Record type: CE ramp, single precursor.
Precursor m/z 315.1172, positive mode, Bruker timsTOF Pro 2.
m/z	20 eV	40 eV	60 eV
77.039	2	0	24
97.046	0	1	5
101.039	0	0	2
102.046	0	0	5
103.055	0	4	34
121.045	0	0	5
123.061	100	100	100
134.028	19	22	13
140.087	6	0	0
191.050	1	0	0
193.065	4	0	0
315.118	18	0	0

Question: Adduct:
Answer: [M+H]+
Question: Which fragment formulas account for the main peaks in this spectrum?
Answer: 134.028 C4H8NO2S+, 123.061 C8H8F+, 103.055 C8H7+
Question: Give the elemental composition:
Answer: C14H19FN2O3S
Question: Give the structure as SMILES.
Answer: Cc1ccc(CNC(=O)CCN2CCCS2(=O)=O)cc1F
